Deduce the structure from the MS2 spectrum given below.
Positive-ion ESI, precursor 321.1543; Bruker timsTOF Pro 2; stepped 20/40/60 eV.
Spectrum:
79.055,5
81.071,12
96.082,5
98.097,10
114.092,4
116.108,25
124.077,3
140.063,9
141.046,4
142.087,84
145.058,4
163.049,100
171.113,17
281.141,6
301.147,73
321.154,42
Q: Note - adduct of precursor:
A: [M+H]+
Q: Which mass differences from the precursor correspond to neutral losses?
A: FH (hydrogen fluoride) to 301.147
Q: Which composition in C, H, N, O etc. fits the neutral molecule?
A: C13H19F3N4O2
Q: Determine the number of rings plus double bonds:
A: 5
Q: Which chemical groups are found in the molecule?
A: alcohol; urea; pyrrolidine; pyrazole; trifluoromethyl
Q: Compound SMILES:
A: CC1CN(C(=O)NCc2cn(C)nc2C(F)(F)F)CC1CO
